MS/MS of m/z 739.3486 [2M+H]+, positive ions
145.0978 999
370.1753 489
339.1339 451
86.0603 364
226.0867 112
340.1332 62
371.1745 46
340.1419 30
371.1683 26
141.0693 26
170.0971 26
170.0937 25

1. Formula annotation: C20H23N3O4
2. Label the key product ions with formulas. 370.1753 C20H24N3O4+; 339.1339 C19H19N2O4+; 226.0867 C14H12NO2+; 145.0978 C6H13N2O2+; 86.0603 C4H8NO+
3. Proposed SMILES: CNC(=O)C1COCCN1C(=O)CNC(=O)Cc1cccc2ccccc12
4. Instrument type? Bruker timsTOF Pro 2
5. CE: stepped 20/40/60 eV
